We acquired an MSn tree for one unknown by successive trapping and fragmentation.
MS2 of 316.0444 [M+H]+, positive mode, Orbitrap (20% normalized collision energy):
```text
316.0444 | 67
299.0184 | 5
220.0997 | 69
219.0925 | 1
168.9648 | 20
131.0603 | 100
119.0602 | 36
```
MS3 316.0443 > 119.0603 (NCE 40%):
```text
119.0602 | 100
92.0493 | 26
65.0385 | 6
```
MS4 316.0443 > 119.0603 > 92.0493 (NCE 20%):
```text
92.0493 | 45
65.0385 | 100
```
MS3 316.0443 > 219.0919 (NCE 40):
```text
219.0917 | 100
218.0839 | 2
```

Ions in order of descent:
C15H15BrN3+ -(C8H8BrN)-> C7H7N2+ -(CHN)-> C6H6N+
C15H15BrN3+ -(BrH4N)-> C15H11N2+
What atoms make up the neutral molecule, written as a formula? C15H14BrN3
Deduced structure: c1(Br)ccc(CNCc2nc3ccccc3[nH]2)cc1
